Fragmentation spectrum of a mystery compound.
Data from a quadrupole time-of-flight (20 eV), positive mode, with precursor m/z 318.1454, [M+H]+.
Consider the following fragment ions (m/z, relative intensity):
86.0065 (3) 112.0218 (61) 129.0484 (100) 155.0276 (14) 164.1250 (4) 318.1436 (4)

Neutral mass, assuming [M+H]+: 318.1454 - 1.0073 = 317.1381 Da.
41 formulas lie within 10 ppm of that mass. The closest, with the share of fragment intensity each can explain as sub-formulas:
C9H19N9O2S -0.4 ppm, 100%
C14H21F2N3OS +2.5 ppm, 100%
C10H21F2N3O6 -5.4 ppm, 100%
C11H19F4N3O3 +5.9 ppm, 100%
Both C14H21F2N3OS and C9H19N9O2S account for the product ions equally. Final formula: C14H21F2N3OS (+2.5 ppm, RDBE 5).
Peak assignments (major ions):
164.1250 C8H16F2N+, loss of C6H6N2OS
155.0276 C6H7N2OS+, loss of C8H15F2N
129.0484 C5H9N2S+, loss of C9H13F2NO
112.0218 C5H6NS+, loss of C9H16F2N2O
Structural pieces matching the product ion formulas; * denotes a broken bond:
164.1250 *NC(C)C1CCC(F)(F)CC1
155.0276 *C(=O)NC(C)c1nccs1
129.0484 *NC(C)c1nccs1
112.0218 *C(C)c1nccs1
This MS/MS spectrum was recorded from N(C(=O)NC(C)C1CCC(F)(F)CC1)C(C)c1nccs1, which has the formula C14H21F2N3OS.
